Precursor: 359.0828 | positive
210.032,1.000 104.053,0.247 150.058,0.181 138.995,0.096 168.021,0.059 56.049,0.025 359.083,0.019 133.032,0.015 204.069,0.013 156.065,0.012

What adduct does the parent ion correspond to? [M+H]+. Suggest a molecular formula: C15H19ClN2O4S. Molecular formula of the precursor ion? C15H20ClN2O4S+. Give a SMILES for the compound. CSCCC(NC(=O)CCNC(=O)c1ccc(Cl)cc1)C(=O)O. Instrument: Orbitrap ID-X. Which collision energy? NCE 20%.
